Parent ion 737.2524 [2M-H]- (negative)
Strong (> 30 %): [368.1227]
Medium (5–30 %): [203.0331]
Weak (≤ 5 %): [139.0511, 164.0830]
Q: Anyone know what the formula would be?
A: C17H18F3N3O3
Q: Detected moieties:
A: amide; benzene ring; morpholine; imidazole; trifluoromethyl
Q: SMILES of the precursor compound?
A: c1cc(OC(F)(F)F)cc(C2CN(C(=O)c3[nH]cnc3CC)CCO2)c1
Q: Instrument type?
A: Bruker timsTOF Pro 2
Q: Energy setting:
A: 40 eV
Q: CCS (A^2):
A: 265.1
